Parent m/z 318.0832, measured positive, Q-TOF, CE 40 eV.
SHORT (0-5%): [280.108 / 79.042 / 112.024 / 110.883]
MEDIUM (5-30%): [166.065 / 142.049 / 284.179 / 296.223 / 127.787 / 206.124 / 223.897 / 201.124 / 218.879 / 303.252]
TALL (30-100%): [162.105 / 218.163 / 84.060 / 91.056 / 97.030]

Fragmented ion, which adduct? [M+H]+. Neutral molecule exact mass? 317.0756. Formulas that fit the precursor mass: C13H19NO4S2 (+1.2 ppm), C10H15ClF3N3O3 (+1.6 ppm), C19H9F2N3 (-1.7 ppm), C16H16ClN3S (+1.8 ppm), C12H14F2N3O3P (+5.8 ppm); 58 CHNOPSFCl formulas within 10 ppm. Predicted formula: C13H19NO4S2. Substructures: carboxylic acid, sulfonamide, thiophene. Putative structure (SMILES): C=CCC(NS(=O)(=O)c1ccc(C(C)(C)C)s1)C(=O)O. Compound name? 2-(5-tert-butylthiophene-2-sulfonamido)pent-4-enoic acid.
